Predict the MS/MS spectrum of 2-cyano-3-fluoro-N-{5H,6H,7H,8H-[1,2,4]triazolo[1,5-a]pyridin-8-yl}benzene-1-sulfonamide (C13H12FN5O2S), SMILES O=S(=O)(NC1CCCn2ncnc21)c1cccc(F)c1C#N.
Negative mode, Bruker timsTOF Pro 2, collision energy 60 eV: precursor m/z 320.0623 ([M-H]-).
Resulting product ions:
high (> 30 %): 68.025 [C2H2N3-] 115.030 120.026 [C7H3FN-] 135.036. mid (5–30 %): 74.003 87.011 100.019 [C7H2N-] 113.014 114.022 116.014 136.021. low (≤ 5 %): 77.965 [NO2S-].
